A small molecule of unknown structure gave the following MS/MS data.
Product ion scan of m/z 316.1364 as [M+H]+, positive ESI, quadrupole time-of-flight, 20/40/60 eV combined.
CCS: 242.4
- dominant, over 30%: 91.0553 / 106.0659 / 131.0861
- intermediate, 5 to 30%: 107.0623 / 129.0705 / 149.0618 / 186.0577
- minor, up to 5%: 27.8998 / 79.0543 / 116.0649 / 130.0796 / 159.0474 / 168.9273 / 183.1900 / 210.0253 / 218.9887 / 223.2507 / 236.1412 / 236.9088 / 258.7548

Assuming [M+H]+, what neutral mass results? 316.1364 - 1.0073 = 315.1291 Da.
Taking C18H21NO2S from the 40 candidates at 10 ppm (-0.6 ppm error, RDBE 9).
Can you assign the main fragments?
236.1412 C17H18N+, loss of CH4O2S
186.0577 C8H12NO2S+, loss of C10H10
131.0861 C10H11+, loss of C8H11NO2S
129.0705 C10H9+, loss of C8H13NO2S
106.0659 C7H8N+, loss of C11H14O2S
91.0553 C7H7+, loss of C11H15NO2S; benzyl/tropylium
79.0543 C6H7+, loss of C12H15NO2S
Which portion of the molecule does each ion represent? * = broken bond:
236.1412 *Cc1ccccc1NCC1CC1c1ccccc1
186.0577 *Nc1ccccc1CS(C)(=O)=O
131.0861 *CC1CC1c1ccccc1
129.0705 *CC1CC1c1ccccc1
Here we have 2-(methanesulfonylmethyl)-N-[(2-phenylcyclopropyl)methyl]aniline, C18H21NO2S, whose SMILES is CS(=O)(=O)Cc1ccccc1NCC1CC1c1ccccc1.
